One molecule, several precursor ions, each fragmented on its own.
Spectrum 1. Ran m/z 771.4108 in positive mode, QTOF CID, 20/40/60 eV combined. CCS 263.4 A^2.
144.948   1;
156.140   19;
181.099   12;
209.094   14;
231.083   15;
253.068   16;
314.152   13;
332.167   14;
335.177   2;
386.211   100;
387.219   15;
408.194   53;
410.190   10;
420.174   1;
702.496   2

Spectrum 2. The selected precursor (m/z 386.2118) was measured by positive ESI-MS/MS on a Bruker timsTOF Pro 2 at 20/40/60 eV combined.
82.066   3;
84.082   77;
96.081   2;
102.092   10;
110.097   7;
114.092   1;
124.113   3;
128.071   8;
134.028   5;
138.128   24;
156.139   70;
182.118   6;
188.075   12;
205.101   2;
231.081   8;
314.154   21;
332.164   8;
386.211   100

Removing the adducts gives 385.2018 from 771.4108 as [2M+H]+, 385.2045 from 386.2118 as [M+H]+.
Formula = C18H31N3O4S
Fragments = from the [M+H]+ precursor, 314.154 C14H24N3O3S+, 188.075 C8H14NO2S+, 156.139 C9H18NO+, 138.128 C9H16N+, 84.082 C5H10N+
Smiles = C1CC1S(=O)(=O)N1CCCC(NC(=O)N2CCCC(OC3CCC3)C2)C1
